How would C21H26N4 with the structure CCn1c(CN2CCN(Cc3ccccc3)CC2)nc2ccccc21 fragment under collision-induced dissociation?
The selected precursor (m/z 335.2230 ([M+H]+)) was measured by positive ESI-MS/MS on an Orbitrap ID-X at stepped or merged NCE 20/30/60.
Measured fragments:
{42.034, 3}  {70.065, 27}  {91.054, 53}  {98.084, 7}  {118.065, 3}  {146.096, 11}  {159.092, 31}  {189.139, 92}  {335.223, 100}
